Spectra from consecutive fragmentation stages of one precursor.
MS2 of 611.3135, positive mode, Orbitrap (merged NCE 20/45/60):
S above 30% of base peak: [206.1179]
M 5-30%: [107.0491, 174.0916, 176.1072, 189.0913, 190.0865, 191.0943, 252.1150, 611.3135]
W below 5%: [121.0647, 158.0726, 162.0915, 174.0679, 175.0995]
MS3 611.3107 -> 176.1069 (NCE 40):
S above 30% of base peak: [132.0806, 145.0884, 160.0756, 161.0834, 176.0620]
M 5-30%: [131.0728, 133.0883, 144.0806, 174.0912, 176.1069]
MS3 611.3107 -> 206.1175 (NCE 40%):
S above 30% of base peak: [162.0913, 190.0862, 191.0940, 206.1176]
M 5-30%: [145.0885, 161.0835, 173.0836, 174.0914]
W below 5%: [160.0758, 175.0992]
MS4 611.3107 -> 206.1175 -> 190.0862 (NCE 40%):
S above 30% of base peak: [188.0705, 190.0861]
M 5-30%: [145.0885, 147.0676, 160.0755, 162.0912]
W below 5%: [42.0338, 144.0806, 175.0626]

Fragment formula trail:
C37H43N2O6+ -(C26H29NO5)-> C11H14NO+
C37H43N2O6+ -(C25H27NO4)-> C12H16NO2+ -(CH4)-> C11H12NO2+
{"adduct": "[M+H]+", "formula": "C37H42N2O6", "class": "Isoquinolines and derivatives / Benzylisoquinolines", "smiles": "COc1cc2c(cc1OC)C(Cc1ccc(O)c(Oc3cc4c(cc3OC)CCN(C)C4Cc3ccc(O)cc3)c1)N(C)CC2", "name": "Liensinine"}
